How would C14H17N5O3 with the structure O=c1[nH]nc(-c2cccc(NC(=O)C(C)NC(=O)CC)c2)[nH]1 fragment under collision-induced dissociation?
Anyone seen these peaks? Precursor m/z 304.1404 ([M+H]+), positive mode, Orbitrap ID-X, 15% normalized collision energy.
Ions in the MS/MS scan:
strong	128.0706 [C6H10NO2+] 177.0772 [C8H9N4O+]
medium	44.0496 [C2H6N+] 100.0757 [C5H10NO+] 248.1143 [C11H14N5O2+]
weak	304.1389 [C14H18N5O3+]
